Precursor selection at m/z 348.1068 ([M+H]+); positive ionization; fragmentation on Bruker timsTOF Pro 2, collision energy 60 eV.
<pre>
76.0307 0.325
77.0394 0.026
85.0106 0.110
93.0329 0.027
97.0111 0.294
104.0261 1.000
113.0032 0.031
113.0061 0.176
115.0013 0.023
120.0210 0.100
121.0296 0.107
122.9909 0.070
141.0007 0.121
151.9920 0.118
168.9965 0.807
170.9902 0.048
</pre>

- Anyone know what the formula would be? C18H18FNO3S
- SMILES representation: CC(C)S(=O)(=O)c1ccccc1C(=O)N1CCc2ccc(F)cc21
